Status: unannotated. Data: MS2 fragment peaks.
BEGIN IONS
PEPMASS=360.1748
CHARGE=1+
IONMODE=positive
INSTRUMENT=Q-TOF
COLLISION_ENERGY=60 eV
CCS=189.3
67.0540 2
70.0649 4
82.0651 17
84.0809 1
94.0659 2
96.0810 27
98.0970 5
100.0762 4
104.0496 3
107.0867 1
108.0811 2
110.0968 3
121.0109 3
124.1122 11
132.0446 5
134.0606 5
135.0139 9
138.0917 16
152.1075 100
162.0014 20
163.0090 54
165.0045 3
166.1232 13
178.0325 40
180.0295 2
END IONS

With [M+H]+ as the ion type, we get M = 360.1748 - 1.0073 = 359.1675.
Mass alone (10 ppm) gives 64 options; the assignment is C19H25N3O2S, error +2.2 ppm, RDBE 9.
Major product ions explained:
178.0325 C9H8NOS+, loss of C10H18N2O
163.0090 C8H5NOS+, loss of C11H21N2O
162.0014 C8H4NOS+, loss of C11H22N2O
152.1075 C9H14NO+, loss of C10H12N2OS
96.0810 C6H10N+, loss of C13H16N2O2S
For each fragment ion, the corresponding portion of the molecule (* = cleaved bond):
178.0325 *Cc1nc2ccc(OC)cc2s1
163.0090 *c1nc2ccc(OC)cc2s1
162.0014 *c1nc2ccc(OC)cc2s1
96.0810 *CN1CCC(*)CC1
The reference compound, COc1ccc2nc(CN3CCC(N4CCCCC4=O)CC3)sc2c1, has the formula C19H25N3O2S.
